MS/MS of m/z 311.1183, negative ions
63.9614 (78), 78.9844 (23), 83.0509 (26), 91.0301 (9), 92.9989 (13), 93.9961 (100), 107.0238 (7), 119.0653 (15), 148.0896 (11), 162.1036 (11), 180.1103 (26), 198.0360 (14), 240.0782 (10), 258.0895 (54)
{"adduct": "[M-H]-", "formula": "C13H20N4O3S", "fragments": "198.0360 C7H8N3O2S-, 162.1036 C9H12N3-, 148.0896 C8H10N3-, 119.0653 C4H11N2S-, 93.9961 CH4NO2S-, 83.0509 C5H7O-, 78.9844 CH3O2S-, 63.9614 O2S-", "smiles": "Cn1cc(C2OCCCC2NS(=O)(=O)CCCC#N)cn1", "instrument": "Bruker timsTOF Pro 2", "collision_energy": "40 eV", "ccs": "177.4"}
